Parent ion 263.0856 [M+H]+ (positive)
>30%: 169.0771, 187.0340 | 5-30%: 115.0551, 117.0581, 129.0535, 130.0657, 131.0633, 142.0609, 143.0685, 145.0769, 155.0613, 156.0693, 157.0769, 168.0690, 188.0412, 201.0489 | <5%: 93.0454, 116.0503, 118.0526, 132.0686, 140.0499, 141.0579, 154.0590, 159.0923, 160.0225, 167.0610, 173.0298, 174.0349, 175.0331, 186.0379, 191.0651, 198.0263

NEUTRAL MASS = 262.0776
FORMULA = C13H14N2O2S
GROUPS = amide, methoxy, pyridine, thiophene
SMILES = COCC(=O)Nc1cccnc1-c1csc(C)c1
INSTRUMENT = Bruker timsTOF Pro 2
COLLISION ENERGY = 60 eV
CCS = 156.7
